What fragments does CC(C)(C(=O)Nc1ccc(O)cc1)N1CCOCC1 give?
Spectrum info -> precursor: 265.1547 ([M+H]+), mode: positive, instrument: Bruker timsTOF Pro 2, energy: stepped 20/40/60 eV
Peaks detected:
abundant (30-100%): [128.1078 [C7H14NO+]]
less abundant (5-30%): [84.0815 [C5H10N+],150.0925 [C9H12NO+],265.1555 [C14H21N2O3+]]
